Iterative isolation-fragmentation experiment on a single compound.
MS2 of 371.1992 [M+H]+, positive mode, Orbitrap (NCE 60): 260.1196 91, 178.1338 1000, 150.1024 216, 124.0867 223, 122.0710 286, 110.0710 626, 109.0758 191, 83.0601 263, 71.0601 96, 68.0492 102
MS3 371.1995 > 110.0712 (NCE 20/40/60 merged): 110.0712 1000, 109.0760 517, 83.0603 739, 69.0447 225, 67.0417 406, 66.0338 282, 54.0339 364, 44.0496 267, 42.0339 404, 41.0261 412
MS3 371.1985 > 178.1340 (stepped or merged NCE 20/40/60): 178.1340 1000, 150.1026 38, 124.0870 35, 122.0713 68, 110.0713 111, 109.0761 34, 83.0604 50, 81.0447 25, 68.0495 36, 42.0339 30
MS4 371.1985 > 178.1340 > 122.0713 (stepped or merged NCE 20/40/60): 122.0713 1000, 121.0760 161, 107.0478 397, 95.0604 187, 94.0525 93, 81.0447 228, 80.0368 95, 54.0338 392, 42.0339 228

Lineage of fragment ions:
C19H24FN6O+ -(C14H16FN3O)-> C5H8N3+
C19H24FN6O+ -(C9H8FN3O)-> C10H16N3+ -(C4H8)-> C6H8N3+
formula	C19H23FN6O
smiles	COc1ccc2c(NC3CCCN(c4cc(C)nn4C)C3)ncnc2c1F
